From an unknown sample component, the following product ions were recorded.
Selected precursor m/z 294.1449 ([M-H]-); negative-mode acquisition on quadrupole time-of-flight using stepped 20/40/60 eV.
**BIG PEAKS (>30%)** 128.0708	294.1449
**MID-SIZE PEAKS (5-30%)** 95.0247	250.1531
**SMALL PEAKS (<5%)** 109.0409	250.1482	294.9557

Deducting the [M-H]- adduct from the precursor gives 294.1449 + 1.0073 = 295.1522 Da.
Of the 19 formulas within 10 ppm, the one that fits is C14H21N3O4 (-3.5 ppm, RDBE 6).
Annotated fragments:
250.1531 C13H20N3O2-, loss of carbon dioxide (CO2)
128.0708 C6H10NO2-, loss of C8H10N2O2
109.0409 C5H5N2O-, loss of C9H15NO3
95.0247 C4H3N2O-, loss of C10H17NO3
The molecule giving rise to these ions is CC(C)c1noc(CCC(=O)N2CCCC(C(=O)O)C2)n1 (C14H21N3O4).
